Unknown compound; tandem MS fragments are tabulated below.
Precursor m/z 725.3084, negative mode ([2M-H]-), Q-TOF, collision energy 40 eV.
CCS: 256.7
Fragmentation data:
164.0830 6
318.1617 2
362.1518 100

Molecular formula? C21H21N3O3
Q: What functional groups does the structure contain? carboxylic acid; amide; benzene ring; pyrazole
In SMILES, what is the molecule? O=C(O)CC(NC(=O)c1cnn2c1CCCC2)c1ccc2ccccc2c1
